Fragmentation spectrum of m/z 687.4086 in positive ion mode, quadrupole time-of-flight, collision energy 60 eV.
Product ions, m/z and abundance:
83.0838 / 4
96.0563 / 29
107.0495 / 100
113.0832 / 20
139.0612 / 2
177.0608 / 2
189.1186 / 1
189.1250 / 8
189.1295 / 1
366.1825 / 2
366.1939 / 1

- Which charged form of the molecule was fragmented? [2M+H]+
- Neutral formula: C18H25N5O2
- Calculated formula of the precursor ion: C36H51N10O4+
- What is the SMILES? CC(NC(=O)NCc1ccc(OC2CCCCC2)cc1)c1nc[nH]n1
